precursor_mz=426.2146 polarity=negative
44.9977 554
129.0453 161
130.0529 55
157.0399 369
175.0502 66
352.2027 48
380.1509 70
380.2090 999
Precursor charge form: [M+HCOO]-. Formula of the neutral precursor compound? C21H27N5O2. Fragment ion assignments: 380.2090 C21H26N5O2-. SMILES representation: CC1(C)CN(C(=O)Cc2ccc(-n3cnnn3)cc2)CC2(CC3CCC2C3)O1. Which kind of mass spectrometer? Orbitrap ID-X. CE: stepped or merged NCE 15/20/60.
